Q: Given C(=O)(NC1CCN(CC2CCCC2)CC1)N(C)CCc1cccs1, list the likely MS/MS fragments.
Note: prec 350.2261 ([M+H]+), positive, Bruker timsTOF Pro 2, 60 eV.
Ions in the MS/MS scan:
67.054 9 C5H7+, 70.065 4 C4H8N+, 77.039 15 C6H5+, 82.065 4 C5H8N+, 83.086 15 C6H11+, 84.081 26 C5H10N+, 85.011 2 C4H5S+, 98.097 25 C6H12N+, 111.027 100 C6H7S+, 125.006 3, 127.087 9 C6H11N2O+, 140.054 2 C7H10NS+, 164.145 2 C11H18N+, 166.160 9 C11H20N+, 168.048 6 C8H10NOS+, 209.166 9 C12H21N2O+
CCS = 182.5
